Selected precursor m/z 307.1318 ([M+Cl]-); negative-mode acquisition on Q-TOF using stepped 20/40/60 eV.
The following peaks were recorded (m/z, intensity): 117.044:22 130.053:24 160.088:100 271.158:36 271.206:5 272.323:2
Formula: C15H20N4O
Fragments: 271.158 C15H19N4O-; 160.088 C9H10N3-; 130.053 C8H6N2-; 117.044 C7H5N2-
Neutral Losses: ClH (hydrogen chloride) to 271.158
Smiles: CN(Cc1nc2ccccc2[nH]1)C(=O)NC1CCCC1
